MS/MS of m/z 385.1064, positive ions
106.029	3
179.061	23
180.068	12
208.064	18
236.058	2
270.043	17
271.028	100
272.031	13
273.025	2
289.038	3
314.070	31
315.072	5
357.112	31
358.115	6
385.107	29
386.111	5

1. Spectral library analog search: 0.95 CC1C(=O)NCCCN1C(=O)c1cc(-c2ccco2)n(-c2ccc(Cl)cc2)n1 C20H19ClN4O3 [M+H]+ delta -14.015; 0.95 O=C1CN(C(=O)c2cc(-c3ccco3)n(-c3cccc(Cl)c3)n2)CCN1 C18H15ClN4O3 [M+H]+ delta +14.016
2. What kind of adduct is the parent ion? [M+H]+
3. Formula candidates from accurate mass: C19H17ClN4O3 (+0.5 ppm), C10H23Cl2FN4O6 (+3.3 ppm), C20H17F5S (+5.2 ppm), C22H21FOS2 (-6.9 ppm), C15H20F4N2OS2 (+9.9 ppm); 172 CHNOPSFCl formulas within 10 ppm
4. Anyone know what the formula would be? C19H17ClN4O3
5. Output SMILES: CC1C(=O)NCCN1C(=O)c1cc(-c2ccco2)n(-c2ccc(Cl)cc2)n1
6. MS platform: Bruker timsTOF Pro 2
7. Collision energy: 20/40/60 eV combined
8. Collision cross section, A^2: 195.3
